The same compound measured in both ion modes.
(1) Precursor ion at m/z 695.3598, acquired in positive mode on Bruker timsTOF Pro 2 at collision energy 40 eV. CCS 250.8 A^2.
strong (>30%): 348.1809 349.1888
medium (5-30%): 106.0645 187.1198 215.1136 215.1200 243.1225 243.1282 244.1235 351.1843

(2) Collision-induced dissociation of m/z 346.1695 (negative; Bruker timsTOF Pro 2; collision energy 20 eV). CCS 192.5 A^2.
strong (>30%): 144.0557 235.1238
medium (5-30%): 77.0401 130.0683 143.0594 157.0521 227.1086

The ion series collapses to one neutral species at 347.1763 from 695.3598 as [2M+H]+; 347.1768 from 346.1695 as [M-H]-.
{"formula": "C20H21N5O", "fragments": "from the [2M+H]+ precursor, 348.1809 C20H22N5O+, 243.1225 C13H15N4O+, 106.0645 C7H8N+", "smiles": "CC(c1cccnc1)N(C(=O)Cn1cc(-c2ccccc2)nn1)C1CC1", "name": "N-cyclopropyl-2-(4-phenyl-1H-1,2,3-triazol-1-yl)-N-[1-(pyridin-3-yl)ethyl]acetamide"}
